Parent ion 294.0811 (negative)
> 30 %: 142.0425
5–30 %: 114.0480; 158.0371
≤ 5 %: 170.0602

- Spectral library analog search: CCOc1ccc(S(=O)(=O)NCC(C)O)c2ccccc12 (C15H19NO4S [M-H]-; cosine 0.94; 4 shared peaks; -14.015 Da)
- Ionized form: [M-H]-
- Monoisotopic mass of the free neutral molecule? 295.0878
- Predicted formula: C14H17NO4S
- Unsaturation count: 7
- Suggested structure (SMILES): COc1ccc(S(=O)(=O)NC(C)CO)c2ccccc12
- Instrument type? Bruker timsTOF Pro 2
- Collision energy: 60 eV
- CCS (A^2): 166.7
